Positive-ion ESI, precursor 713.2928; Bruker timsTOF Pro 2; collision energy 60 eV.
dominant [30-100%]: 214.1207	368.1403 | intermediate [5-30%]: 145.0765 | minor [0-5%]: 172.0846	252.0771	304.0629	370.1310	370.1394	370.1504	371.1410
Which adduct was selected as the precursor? [2M+Na]+. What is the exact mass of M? 345.1511. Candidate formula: C18H23N3O2S. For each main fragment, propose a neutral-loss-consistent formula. 368.1403 C18H23N3NaO2S+, 214.1207 C12H17NNaO+, 145.0765 C9H9N2+. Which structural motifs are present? alcohol, urea, benzene ring, thiazole. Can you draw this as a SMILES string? Cc1ncc(CNC(=O)N(CCCO)C2CCc3ccccc32)s1.
